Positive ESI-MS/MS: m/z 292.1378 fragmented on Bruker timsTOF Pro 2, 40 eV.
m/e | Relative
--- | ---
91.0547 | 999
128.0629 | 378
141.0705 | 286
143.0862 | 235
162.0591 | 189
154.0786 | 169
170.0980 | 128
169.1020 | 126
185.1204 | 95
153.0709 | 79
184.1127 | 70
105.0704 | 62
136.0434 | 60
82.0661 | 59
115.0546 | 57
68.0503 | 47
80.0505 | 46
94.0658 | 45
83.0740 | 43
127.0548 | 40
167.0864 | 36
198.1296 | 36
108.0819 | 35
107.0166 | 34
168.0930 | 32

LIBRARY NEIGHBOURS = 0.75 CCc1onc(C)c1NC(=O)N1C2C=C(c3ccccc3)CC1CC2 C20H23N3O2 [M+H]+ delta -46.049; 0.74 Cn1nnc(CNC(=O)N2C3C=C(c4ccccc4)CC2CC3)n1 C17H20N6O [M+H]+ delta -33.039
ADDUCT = [M+H]+
CANDIDATE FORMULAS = C9H21N7S2 (+1.8 ppm), C16H21NO2S (+4.2 ppm), C13H19F2NO4 (+7.9 ppm), C11H19F2N5S (-8.2 ppm), C9H18FN7OS (+9.5 ppm); 19 CHNOPSFCl formulas within 10 ppm
FORMULA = C16H21NO2S
FRAGMENTS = 170.0980 C12H12N+, 169.1020 C13H13+, 162.0591 C6H12NO2S+, 154.0786 C12H10+, 143.0862 C11H11+, 141.0705 C11H9+, 128.0629 C10H8+, 91.0547 C7H7+
SMILES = CS(=O)(=O)CCN1C2C=C(c3ccccc3)CC1CC2
